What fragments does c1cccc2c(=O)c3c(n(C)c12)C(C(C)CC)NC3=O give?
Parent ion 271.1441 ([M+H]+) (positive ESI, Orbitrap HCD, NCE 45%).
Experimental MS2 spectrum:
# strong (> 30 %)
214.074
# medium (5–30 %)
271.145	215.082	199.050
# weak (≤ 5 %)
159.068
